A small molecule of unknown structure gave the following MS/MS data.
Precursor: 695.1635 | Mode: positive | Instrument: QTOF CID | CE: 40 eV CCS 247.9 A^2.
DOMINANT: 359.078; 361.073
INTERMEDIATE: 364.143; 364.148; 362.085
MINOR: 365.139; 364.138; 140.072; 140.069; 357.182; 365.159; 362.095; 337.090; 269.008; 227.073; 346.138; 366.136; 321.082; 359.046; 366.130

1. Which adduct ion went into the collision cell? [2M+Na]+
2. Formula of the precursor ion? C32H34Cl2N4NaO8+
3. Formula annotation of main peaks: 140.072 C7H10NO2+
4. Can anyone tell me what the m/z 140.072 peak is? C7H10NO2+
5. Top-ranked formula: C16H17ClN2O4
6. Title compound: 2-{[1-(2-chlorophenyl)-2-oxopiperidin-3-yl]carbamoyl}cyclopropane-1-carboxylic acid
7. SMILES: O=C(O)C1CC1C(=O)NC1CCCN(c2ccccc2Cl)C1=O
